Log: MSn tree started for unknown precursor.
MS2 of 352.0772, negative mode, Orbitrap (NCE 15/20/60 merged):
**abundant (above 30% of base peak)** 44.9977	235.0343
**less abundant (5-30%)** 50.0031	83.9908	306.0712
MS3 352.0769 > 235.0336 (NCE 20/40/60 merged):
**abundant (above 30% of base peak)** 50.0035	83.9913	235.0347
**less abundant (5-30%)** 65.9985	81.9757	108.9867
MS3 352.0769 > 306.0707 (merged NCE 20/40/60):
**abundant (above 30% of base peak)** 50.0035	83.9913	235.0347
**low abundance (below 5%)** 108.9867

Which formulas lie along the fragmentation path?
C15H15FN3O4S- -(CH2O2)-> C14H13FN3O2S-
Determine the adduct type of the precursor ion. [M+HCOO]-
What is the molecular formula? C14H14FN3O2S
Best-matching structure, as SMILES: CCNC(=O)c1nc(C(=O)NCc2ccccc2F)cs1
